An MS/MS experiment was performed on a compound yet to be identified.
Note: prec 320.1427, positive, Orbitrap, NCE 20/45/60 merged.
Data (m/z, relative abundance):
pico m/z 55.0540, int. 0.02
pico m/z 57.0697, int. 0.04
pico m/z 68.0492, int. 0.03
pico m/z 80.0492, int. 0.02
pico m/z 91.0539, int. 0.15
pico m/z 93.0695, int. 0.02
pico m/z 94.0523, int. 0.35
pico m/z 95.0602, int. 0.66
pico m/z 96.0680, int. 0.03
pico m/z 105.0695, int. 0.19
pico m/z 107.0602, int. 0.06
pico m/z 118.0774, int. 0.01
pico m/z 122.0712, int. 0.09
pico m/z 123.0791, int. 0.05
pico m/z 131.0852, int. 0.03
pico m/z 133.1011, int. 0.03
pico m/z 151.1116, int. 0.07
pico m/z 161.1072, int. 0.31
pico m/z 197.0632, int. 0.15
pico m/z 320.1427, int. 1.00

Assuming [M+H]+, subtracting the adduct gives 320.1427 - 1.0073 = 319.1354 Da for the neutral.
Of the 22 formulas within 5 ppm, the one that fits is C16H21N3O2S (-0.1 ppm, RDBE 8).
Working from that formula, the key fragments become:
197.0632 C10H13O2S+, loss of C6H9N3
133.1011 C10H13+, loss of C6H9N3O2S
123.0791 C6H9N3+, loss of C10H13O2S
122.0712 C6H8N3+, loss of C10H14O2S
107.0602 C6H7N2+, loss of C10H15NO2S
96.0680 C5H8N2+, loss of C11H14NO2S
95.0602 C5H7N2+, loss of C11H15NO2S
94.0523 C5H6N2+, loss of C11H16NO2S
57.0697 C4H9+, loss of C12H13N3O2S; butyl cation
Annotation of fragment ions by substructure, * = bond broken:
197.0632 *S(=O)(=O)c1ccc(C(C)(C)C)cc1
133.1011 *c1ccc(C(C)(C)C)cc1
123.0791 *N1CCc2nc[nH]c2C1
122.0712 *N1CCc2nc[nH]c2C1
In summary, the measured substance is c1cc(C(C)(C)C)ccc1S(=O)(=O)N1CCc2nc[nH]c2C1, of composition C16H21N3O2S.
